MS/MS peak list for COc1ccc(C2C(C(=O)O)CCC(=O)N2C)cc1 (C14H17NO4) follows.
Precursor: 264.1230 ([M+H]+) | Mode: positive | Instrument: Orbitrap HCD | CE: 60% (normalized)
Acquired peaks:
58.0285 25
91.0539 73
107.0489 18
121.0646 21
132.0568 22
145.0647 45
147.0803 57
173.0598 100
